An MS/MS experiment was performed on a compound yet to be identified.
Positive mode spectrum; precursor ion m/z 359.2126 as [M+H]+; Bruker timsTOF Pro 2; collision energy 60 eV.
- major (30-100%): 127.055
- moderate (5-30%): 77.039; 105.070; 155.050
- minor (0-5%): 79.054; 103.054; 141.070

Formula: C24H26N2O
Smiles: O=C(NCC1CCN(CCc2ccccc2)C1)c1ccc2ccccc2c1
